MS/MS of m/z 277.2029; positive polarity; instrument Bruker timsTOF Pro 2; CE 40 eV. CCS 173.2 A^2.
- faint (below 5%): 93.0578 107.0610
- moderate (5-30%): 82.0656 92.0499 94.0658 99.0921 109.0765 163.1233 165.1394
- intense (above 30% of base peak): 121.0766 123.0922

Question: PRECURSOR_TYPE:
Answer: [M+H]+
Question: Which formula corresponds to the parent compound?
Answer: C15H24N4O
Question: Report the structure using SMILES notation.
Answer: CC1C(=O)NCCN1Cc1ccc(N(C)C(C)C)nc1
